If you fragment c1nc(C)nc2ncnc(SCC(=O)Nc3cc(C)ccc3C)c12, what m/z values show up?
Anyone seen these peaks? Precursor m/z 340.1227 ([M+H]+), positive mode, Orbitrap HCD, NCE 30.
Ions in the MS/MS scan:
# m/z  abundance
132.0807  14
134.0963  15
152.0276  45
162.0914  15
178.0685  42
179.0386  33
191.0385  9
193.0542  24
219.0336  17
225.1135  10
266.1400  100
271.1013  39
281.0857  8
298.1122  30
313.1116  8
340.1223  69
